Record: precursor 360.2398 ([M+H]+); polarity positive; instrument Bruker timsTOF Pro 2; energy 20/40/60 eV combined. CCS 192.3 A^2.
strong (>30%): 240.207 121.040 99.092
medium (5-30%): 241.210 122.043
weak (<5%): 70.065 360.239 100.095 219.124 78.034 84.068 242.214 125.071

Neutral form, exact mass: 359.2321
Precursor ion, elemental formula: C19H30N5O2+
Which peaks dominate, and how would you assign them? 240.207 C13H26N3O+; 121.040 C6H5N2O+; 99.092 C5H11N2+
Deduce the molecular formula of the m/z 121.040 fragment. C6H5N2O+
Which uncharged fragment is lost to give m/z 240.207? C6H4N2O
State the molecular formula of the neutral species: C19H29N5O2
Number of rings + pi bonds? 8
Annotated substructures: amide; tertiary amine; urea; pyridine; piperazine
Structure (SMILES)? CC1CCCC(NC(=O)CN2CCN(C(=O)Nc3cccnc3)CC2)C1
